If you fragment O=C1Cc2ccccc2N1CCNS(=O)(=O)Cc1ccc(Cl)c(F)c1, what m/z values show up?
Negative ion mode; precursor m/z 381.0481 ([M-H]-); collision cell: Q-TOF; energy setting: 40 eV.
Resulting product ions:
78.9729, 6
116.0500, 3
128.9912, 7
131.0369, 4
132.0452, 49
144.0449, 13
145.0526, 12
158.0609, 5
175.0877, 100
205.9605, 3
221.9798, 19
317.0860, 6
Ion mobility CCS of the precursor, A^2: 174.9
